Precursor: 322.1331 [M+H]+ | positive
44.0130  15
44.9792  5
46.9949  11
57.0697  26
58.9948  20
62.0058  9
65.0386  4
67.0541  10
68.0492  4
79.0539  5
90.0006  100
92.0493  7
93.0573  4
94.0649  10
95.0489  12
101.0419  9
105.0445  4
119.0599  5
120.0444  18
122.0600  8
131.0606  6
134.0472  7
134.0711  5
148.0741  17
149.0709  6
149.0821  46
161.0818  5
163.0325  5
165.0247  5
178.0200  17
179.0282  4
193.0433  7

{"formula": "C14H19N5O2S", "fragments": "149.0821 C7H9N4+, 148.0741 C7H8N4+, 90.0006 C2H4NOS+, 58.9948 C2H3S+, 57.0697 C4H9+", "rdbe": "8", "smiles": "COc1ccccc1-n1nnnc1SCC(=O)NC(C)(C)C", "name": "N-(tert-butyl)-2-{[1-(2-methoxyphenyl)-1H-tetraazol-5-yl]thio}acetamide", "instrument": "Orbitrap ID-X", "collision_energy": "60% (normalized)"}
